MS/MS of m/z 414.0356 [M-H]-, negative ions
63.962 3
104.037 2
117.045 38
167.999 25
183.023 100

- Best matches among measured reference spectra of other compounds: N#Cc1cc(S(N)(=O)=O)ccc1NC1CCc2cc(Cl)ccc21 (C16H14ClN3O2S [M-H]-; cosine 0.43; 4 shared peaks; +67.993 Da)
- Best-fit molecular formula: C16H18ClN3O4S2
- Assigned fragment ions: 117.045 C7H5N2-
- What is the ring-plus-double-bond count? 9
- Structure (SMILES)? CN1c2ccccc2N(CCNS(=O)(=O)Cc2ccc(Cl)cc2)S1(=O)=O
- Instrument: Orbitrap ID-X
- CE: NCE 60
